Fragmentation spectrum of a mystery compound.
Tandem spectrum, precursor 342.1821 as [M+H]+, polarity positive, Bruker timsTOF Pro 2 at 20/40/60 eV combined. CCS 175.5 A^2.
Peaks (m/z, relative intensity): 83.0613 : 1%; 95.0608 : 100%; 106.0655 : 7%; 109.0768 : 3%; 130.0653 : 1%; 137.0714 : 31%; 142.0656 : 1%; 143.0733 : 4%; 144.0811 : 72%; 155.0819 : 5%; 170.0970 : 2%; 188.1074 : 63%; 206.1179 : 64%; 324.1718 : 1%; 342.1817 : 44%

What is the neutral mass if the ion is [M+H]+? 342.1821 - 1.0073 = 341.1748 Da.
Filtering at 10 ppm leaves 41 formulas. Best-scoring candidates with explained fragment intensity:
C16H24FN3O4 -0.8 ppm, 98%
C19H23N3O3 +2.6 ppm, 99%
C13H24N7O2P +5.6 ppm, 99%
C12H20FN9O2 +7.1 ppm, 99%
C16H27N3O3S -7.3 ppm, 98%
Tied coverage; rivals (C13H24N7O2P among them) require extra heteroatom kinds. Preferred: C19H23N3O3, +2.6 ppm, RDBE 10.
Fragment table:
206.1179 C12H16NO2+, loss of C7H8N2O
188.1074 C12H14NO+, loss of C7H10N2O2
144.0811 C10H10N+, loss of C9H14N2O3
143.0733 C10H9N+, loss of C9H15N2O3
137.0714 C7H9N2O+, loss of C12H15NO2
106.0655 C7H8N+, loss of C12H16N2O3
95.0608 C5H7N2+, loss of C14H17NO3
Fragment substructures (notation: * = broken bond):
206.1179 *N1CC(CCC(=O)O)Cc2ccccc21
144.0811 *CC1Cc2ccccc2N(*)C1
143.0733 *CC1Cc2ccccc2N(*)C1
137.0714 *C(=O)CCc1cnn(C)c1
Our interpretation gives 3-{1-[3-(1-methyl-1H-pyrazol-4-yl)propanoyl]-1,2,3,4-tetrahydroquinolin-3-yl}propanoic acid (C19H23N3O3): Cn1cc(CCC(=O)N2CC(CCC(=O)O)Cc3ccccc32)cn1
